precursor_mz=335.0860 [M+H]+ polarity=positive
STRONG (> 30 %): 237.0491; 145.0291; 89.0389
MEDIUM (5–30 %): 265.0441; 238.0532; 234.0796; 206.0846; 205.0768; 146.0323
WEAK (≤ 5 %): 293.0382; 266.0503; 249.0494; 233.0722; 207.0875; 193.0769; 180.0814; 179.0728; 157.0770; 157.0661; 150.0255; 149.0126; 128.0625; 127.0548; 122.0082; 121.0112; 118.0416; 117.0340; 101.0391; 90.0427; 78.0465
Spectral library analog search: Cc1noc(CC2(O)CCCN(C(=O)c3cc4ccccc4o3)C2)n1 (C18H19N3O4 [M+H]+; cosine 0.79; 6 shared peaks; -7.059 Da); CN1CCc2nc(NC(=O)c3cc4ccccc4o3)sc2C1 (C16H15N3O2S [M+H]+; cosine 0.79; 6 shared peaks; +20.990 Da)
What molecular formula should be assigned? C19H14N2O2S
Inferred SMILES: C=CCOc1ccccc1C=c1sc2nc3ccccc3n2c1=O
Which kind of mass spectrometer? Bruker timsTOF Pro 2
CE: 60 eV
